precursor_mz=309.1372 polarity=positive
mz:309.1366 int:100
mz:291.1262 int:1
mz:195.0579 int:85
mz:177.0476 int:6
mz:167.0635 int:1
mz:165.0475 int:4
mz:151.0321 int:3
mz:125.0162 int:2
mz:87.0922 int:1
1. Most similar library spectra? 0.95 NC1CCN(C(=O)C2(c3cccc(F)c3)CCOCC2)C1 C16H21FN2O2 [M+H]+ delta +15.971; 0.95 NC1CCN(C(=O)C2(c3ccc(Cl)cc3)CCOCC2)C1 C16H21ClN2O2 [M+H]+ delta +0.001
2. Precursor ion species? [M+H]+
3. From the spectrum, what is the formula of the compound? C16H21ClN2O2
4. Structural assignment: NC1CCN(C(=O)C2(c3cccc(Cl)c3)CCOCC2)C1
5. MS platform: Bruker timsTOF Pro 2
6. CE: 20 eV
7. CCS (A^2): 167.2
